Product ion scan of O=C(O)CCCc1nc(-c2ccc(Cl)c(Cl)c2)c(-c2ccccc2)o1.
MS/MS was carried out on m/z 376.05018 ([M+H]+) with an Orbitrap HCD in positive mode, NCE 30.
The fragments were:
172.95583, 100; 105.03344, 71; 358.03973, 64; 330.04498, 21; 105.06983, 12; 376.04892, 4
